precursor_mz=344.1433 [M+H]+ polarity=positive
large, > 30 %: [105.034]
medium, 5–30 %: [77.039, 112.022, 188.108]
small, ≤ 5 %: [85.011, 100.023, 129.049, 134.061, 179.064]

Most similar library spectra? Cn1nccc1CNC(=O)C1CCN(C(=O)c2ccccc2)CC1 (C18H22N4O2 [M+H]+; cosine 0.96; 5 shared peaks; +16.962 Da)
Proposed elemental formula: C18H21N3O2S
Proposed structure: O=C(NCCc1cscn1)C1CCN(C(=O)c2ccccc2)CC1
What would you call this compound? 1-benzoyl-N-[2-(1,3-thiazol-4-yl)ethyl]piperidine-4-carboxamide
MS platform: Bruker timsTOF Pro 2
Which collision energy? 40 eV
Collision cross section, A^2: 171.6
